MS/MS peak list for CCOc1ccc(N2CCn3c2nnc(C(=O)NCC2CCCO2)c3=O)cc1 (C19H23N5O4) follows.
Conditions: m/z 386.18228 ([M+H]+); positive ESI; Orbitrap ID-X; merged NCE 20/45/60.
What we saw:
85.06460 (7)
134.05978 (7)
174.06608 (58)
175.07387 (18)
202.09708 (7)
229.07192 (24)
303.10862 (70)
386.18256 (100)
